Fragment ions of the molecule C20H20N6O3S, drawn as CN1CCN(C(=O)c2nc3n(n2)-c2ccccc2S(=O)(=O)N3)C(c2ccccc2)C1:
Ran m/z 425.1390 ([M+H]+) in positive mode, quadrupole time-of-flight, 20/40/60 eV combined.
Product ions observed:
134.0972 12 (C9H12N+) / 157.0516 7 (C8H5N4+)
184.0626 14 (C9H6N5+) / 185.0496 9
248.0249 19 (C9H6N5O2S+) / 249.0104 25
292.0512 100 / 425.1406 70 (C20H21N6O3S+)
CCS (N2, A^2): 205.5
